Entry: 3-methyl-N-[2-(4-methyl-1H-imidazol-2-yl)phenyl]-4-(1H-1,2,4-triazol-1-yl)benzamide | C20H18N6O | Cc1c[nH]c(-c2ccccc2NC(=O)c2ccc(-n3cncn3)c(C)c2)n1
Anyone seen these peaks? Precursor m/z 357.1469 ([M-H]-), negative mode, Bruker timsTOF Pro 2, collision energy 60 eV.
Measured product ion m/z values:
- intense (over 30%): 68.0259 [C2H2N3-],198.0684 [C11H8N3O-],256.0886 [C17H10N3-]
- moderate (5 to 30%): 117.0461,143.0251,144.0449,155.0614 [C10H7N2-],157.0639,158.0724 [C9H8N3-],170.0721 [C10H8N3-],197.0591,255.0799,281.0840,295.0969,296.0975,310.1106,312.1264
- faint (up to 5%): 270.0906
CCS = 189.7
